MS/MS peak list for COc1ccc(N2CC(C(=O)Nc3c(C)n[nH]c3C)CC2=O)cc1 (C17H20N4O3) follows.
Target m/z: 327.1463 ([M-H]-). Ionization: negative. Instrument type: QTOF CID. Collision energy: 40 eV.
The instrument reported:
Intense	164.083; 192.078
Moderate	82.030; 110.072; 136.052
Faint	123.059; 134.026
CCS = 187.5
